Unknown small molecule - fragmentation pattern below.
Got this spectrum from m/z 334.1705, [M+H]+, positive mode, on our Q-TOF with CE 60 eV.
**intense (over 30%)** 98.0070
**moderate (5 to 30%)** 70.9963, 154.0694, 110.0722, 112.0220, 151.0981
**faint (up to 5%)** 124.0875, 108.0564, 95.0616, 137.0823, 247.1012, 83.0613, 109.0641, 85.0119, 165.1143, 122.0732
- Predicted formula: C16H23N5OS
- Can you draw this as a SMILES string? Cn1cc(N2CCN(Cc3csc(C(C)(C)C)n3)CC2=O)cn1
- What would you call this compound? 4-[(2-tert-butyl-1,3-thiazol-4-yl)methyl]-1-(1-methyl-1H-pyrazol-4-yl)piperazin-2-one
